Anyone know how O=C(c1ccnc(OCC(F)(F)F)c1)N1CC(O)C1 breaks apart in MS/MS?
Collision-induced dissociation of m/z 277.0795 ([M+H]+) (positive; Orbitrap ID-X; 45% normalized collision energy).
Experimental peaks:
strong (>30%): 177.0395 [C7H6F3NO+] 194.0422 204.0266 [C8H5F3NO2+] 233.0532 [C9H8F3N2O2+]
medium (5-30%): 90.0336 [C6H4N+] 100.0391 [C4H6NO2+] 105.0445 [C6H5N2+] 114.0349 122.0235 [C6H4NO2+] 150.0425 [C7H6N2O2+] 151.0500 [C7H7N2O2+] 157.0331 [C7H5F2NO+] 177.0660 [C9H9N2O2+] 209.0296 213.0471 [C9H7F2N2O2+] 277.0798 [C11H12F3N2O3+]
